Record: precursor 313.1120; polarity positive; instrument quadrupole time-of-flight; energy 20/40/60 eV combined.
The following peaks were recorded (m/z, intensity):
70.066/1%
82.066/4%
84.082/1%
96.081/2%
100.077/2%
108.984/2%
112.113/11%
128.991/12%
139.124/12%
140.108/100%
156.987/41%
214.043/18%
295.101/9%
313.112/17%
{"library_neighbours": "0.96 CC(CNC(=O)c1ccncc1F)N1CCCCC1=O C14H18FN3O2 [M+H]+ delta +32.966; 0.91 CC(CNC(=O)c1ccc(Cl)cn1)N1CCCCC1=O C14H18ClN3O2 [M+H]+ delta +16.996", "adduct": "[M+H]+", "neutral_mass": "312.1041", "candidate_formulas": "C10H15F3N4O4 (+0.6 ppm), C15H18ClFN2O2 (+2.1 ppm), C14H23Cl2FO2 (-3.8 ppm), C9H21N4O4PS (+8.4 ppm), C12H18F2O7 (+8.5 ppm); 47 CHNOPSFCl formulas within 10 ppm", "formula": "C15H18ClFN2O2", "fragments": "214.043 C10H10ClFNO+; 156.987 C7H3ClFO+; 140.108 C8H14NO+", "smiles": "CC(CNC(=O)c1cccc(F)c1Cl)N1CCCCC1=O"}
